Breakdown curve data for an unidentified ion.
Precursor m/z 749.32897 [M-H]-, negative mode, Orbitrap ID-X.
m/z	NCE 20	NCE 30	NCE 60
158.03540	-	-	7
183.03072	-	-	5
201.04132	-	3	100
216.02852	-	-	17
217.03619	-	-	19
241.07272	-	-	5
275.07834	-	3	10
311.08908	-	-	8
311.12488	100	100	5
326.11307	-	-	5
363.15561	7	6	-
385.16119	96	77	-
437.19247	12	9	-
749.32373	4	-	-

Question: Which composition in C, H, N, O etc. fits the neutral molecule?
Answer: C37H42N12O6
Question: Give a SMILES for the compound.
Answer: CCn1nc(C)cc1C(=O)Nc1nc2cc(C(N)=O)ccc2n1CC=CCn1c(NC(=O)c2cc(C)nn2CC)nc2cc(C(N)=O)cc(OCCCO)c21
Question: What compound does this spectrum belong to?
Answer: STING agonist-3
